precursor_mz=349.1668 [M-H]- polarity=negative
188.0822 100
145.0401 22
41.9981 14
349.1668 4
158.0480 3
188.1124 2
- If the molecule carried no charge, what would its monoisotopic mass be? 350.1743
- Candidate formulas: C16H27FO7 (0.0 ppm), C20H22N4O2 (-0.6 ppm), C19H26O6 (+3.2 ppm), C14H28Cl2N6 (-3.4 ppm), C9H25ClF2N8O2 (-4.7 ppm); 23 CHNOPSFCl formulas within 5 ppm
- Write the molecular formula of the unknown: C20H22N4O2
- Informative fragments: 41.9981 = cyanate
- Deduced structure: Cc1cccc(CCNC(=O)N(C)Cc2nc3ccccc3c(=O)[nH]2)c1
- Which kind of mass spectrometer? Orbitrap ID-X
- Collision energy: NCE 15/20/60 merged
